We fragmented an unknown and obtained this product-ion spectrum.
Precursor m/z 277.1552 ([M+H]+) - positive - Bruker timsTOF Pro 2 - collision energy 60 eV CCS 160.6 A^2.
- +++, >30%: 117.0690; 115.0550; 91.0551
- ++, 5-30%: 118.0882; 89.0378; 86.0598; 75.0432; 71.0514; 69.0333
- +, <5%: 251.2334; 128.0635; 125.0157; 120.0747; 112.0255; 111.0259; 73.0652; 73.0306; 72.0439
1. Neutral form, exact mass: 276.1474
2. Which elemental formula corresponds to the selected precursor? C15H21N2O3+
3. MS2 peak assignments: 118.0882 C5H12NO2+; 115.0550 C9H7+; 91.0551 C7H7+; 86.0598 C4H8NO+; 73.0652 C4H9O+; 72.0439 C3H6NO+; 71.0514 C4H7O+; 69.0333 C4H5O+
4. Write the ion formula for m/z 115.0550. C9H7+
5. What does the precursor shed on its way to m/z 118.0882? C10H9NO
6. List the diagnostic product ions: 91.0551 = benzyl/tropylium
7. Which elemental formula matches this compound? C15H20N2O3
8. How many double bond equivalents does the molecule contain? 7
9. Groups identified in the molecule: methoxy; urea; benzene ring
10. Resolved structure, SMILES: c12ccccc1CC(NC(=O)NC1COCC1OC)C2
